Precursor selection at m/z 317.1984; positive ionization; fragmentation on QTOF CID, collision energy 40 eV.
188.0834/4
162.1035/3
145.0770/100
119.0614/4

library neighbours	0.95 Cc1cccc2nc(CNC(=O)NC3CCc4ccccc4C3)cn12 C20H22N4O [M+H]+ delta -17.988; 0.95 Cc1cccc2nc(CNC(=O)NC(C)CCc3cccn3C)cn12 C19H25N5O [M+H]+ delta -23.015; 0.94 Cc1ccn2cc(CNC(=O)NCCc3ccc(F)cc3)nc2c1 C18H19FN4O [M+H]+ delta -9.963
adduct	[M+H]+
neutral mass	316.1899
formula	C17H24N4O2
fragments	188.0834 C10H10N3O+, 145.0770 C9H9N2+, 119.0614 C7H7N2+
name	3-(2-cyclopropyl-2-methoxypropyl)-1-({6-methylimidazo[1,2-a]pyridin-2-yl}methyl)urea
smiles	COC(C)(CNC(=O)NCc1cn2cc(C)ccc2n1)C1CC1
